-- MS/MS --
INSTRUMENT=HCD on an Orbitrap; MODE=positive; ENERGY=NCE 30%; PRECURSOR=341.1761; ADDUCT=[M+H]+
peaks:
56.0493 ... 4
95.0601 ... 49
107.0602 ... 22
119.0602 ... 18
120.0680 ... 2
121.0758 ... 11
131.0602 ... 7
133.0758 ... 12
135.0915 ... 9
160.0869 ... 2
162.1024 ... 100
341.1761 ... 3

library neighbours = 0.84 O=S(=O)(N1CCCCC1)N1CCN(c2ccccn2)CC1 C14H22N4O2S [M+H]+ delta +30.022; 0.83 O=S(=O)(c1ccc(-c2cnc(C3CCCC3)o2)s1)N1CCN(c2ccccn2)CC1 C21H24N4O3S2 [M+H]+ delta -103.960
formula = C22H20N4
fragments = 162.1024 C9H12N3+, 135.0915 C8H11N2+, 133.0758 C8H9N2+, 131.0602 C8H7N2+, 121.0758 C7H9N2+, 119.0602 C7H7N2+, 107.0602 C6H7N2+, 95.0601 C5H7N2+
smiles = c1ccc(N2CCN(N=C3c4ccccc4-c4ccccc43)CC2)nc1
